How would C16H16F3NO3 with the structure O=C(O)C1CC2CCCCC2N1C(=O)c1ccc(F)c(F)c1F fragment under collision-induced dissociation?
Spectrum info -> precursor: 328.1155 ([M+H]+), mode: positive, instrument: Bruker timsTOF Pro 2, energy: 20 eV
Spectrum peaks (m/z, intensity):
328.1160 (15.8) [C16H17F3NO3+] 282.1110 (100.0) [C15H15F3NO+] 176.0324 (5.5) [C7H5F3NO+] 159.0059 (14.9) [C7H2F3O+] 153.0915 (2.8) [C9H13O2+] 135.0810 (4.5) 124.1131 (2.0) [C8H14N+] 107.0866 (4.4).
